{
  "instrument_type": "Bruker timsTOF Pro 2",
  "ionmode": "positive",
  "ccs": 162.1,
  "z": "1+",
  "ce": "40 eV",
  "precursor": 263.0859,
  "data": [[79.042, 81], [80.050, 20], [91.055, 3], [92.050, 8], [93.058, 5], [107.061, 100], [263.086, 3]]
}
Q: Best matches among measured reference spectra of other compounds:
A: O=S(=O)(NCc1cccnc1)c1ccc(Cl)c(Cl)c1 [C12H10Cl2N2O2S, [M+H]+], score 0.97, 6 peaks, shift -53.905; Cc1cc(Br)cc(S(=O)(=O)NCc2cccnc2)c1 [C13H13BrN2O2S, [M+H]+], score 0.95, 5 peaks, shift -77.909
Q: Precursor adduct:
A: [M+H]+
Q: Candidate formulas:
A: C13H14N2O2S (+3.9 ppm), C7H16F2N2O4S (-4.8 ppm), C10H18ClF3S (+6.3 ppm); 33 CHNOPSFCl formulas within 10 ppm
Q: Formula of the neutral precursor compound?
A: C13H14N2O2S
Q: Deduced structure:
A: S(=O)(=O)(NCc1cccnc1)c1ccccc1C
Q: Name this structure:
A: 2-methyl-N-[(pyridin-3-yl)methyl]benzene-1-sulfonamide
